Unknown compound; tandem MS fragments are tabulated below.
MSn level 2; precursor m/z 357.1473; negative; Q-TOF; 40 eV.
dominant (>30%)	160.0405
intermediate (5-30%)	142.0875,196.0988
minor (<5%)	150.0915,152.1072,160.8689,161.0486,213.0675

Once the [M-H]- adduct is accounted for, M = 357.1473 + 1.0073 = 358.1546 Da.
Formula: C19H22N2O5, +4.8 ppm, RDBE 10 (one of 75 candidates at 10 ppm).
Subformula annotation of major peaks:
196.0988 C10H14NO3-, loss of C9H7NO2
160.0405 C9H6NO2-, loss of C10H15NO3
142.0875 C7H12NO2-, loss of C12H9NO3
These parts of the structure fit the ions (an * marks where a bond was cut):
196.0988 *CCC(=O)NC1(C(=O)O)CCCCC1
160.0405 *N1C(=O)c2ccc(C)cc2C1=O
142.0875 *NC1(C(=O)O)CCCCC1
It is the C19H22N2O5 compound drawn as Cc1ccc2c(c1)C(=O)N(CCC(=O)NC1(C(=O)O)CCCCC1)C2=O.
